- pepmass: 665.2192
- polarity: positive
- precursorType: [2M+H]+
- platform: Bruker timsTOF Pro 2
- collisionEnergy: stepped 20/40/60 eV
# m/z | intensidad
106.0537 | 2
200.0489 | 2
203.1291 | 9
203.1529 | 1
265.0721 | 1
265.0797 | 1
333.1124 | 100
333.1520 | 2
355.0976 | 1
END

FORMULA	C14H16N6O2S
FRAGMENTS	203.1291 C11H15N4+
GROUPS	sulfonamide, pyridine, piperidine, imidazole
SMILES	O=S(=O)(c1c[nH]cn1)N1CCCC(c2nnc3ccccn23)C1
